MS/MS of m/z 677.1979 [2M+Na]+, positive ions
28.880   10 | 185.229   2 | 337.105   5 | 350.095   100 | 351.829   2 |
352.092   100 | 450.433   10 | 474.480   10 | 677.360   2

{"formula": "C16H19ClFNO3", "precursor_ion": "C32H38Cl2F2N2NaO6+", "instrument": "Bruker timsTOF Pro 2", "collision_energy": "20 eV", "ccs": "248.3"}
